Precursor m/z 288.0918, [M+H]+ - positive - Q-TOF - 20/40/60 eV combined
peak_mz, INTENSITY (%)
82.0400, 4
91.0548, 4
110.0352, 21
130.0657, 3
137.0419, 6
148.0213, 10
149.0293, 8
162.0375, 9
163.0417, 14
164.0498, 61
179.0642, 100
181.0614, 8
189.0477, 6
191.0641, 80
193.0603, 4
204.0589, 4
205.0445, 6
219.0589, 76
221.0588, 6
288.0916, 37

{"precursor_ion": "C13H14N5OS+", "formula": "C13H13N5OS", "rdbe": "10", "groups": "amide; benzene ring; thiazole", "smiles": "n1cncn1CC(=O)Nc1nc2c(C)cc(C)cc2s1"}
